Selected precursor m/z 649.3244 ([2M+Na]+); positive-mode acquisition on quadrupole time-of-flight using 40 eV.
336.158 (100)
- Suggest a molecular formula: C19H23NO3
